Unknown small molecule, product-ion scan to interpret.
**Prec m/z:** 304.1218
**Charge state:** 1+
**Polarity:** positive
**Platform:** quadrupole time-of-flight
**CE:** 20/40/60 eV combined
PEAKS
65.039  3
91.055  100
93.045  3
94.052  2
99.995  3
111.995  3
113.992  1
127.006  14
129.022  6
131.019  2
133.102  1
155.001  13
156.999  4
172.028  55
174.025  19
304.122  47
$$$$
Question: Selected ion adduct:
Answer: [M+H]+
Question: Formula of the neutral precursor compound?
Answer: C16H18ClN3O
Question: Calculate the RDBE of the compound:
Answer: 9
Question: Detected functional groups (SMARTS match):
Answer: amide; aniline nitrogen; benzene ring; pyridine; aryl chloride
Question: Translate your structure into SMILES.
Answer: CC(CCc1ccccc1)Nc1ncc(C(N)=O)cc1Cl
